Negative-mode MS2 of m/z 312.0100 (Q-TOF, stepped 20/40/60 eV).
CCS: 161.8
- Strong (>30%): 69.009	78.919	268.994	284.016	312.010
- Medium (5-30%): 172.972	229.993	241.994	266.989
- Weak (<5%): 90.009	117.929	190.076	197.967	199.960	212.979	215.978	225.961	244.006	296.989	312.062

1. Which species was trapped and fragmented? [M-H]-
2. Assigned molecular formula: C10H12BrN5O2
3. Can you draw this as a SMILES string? CCc1n[nH]c(C(=O)N(C)Cc2ncon2)c1Br
4. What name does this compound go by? 4-bromo-3-ethyl-N-methyl-N-[(1,2,4-oxadiazol-3-yl)methyl]-1H-pyrazole-5-carboxamide
